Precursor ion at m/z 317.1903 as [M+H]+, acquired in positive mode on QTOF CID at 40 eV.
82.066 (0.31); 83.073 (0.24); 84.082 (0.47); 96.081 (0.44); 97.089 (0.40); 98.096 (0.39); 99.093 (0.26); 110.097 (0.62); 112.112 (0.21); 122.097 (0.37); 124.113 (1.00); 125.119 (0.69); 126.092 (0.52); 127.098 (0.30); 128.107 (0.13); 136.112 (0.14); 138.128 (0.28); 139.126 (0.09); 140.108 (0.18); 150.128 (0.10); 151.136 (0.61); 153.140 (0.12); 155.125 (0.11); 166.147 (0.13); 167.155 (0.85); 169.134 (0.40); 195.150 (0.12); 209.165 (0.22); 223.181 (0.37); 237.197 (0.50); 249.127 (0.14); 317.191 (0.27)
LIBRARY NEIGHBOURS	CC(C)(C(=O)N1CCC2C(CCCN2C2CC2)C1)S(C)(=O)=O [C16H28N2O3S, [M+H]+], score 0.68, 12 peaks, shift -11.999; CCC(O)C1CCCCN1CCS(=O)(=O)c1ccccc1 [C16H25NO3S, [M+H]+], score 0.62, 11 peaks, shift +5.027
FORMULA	C15H28N2O3S
GROUPS	amide, sulfone, tertiary amine
SMILES	CC(C)(C(=O)N1CCCN(C2CCCC2)CC1)S(C)(=O)=O
NAME	1-(4-cyclopentyl-1,4-diazepan-1-yl)-2-methanesulfonyl-2-methylpropan-1-one
